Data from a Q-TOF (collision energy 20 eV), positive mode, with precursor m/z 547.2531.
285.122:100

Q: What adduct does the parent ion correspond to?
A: [2M+Na]+
Q: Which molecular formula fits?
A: C14H18N2O3
Q: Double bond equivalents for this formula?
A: 7
